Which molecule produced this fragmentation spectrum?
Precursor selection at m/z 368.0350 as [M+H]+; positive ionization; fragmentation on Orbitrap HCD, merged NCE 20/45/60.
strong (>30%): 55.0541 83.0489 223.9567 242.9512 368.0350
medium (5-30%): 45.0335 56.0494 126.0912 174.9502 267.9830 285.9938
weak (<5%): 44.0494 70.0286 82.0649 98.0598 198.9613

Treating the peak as [M+H]+ leaves a neutral of 368.0350 - 1.0073 = 367.0277 Da.
The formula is C13H14BrN5O3 (-0.8 ppm, RDBE 9).
Consistent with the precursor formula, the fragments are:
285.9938 C8H9BrN5O2+, loss of C5H6O
267.9830 C8H7BrN5O+, loss of C5H8O2
223.9567 C6H3BrN5+, loss of C7H12O3
126.0912 C7H12NO+, loss of C6H3BrN4O2
83.0489 C5H7O+, loss of C8H8BrN5O2
82.0649 C5H8N+, loss of C8H7BrN4O3
56.0494 C3H6N+, loss of C10H9BrN4O3
55.0541 C4H7+, loss of C9H8BrN5O3
45.0335 C2H5O+, loss of C11H10BrN5O2
Substructure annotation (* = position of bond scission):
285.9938 *OCCN(*)C(=O)c1nc2ncc(Br)cn2n1
267.9830 *CCN(*)C(=O)c1nc2ncc(Br)cn2n1
83.0489 *CC1(*)CCOC1
Compound: O=C(c1nc2ncc(Br)cn2n1)N1CCOCC12CCOC2; Formula: C13H14BrN5O3
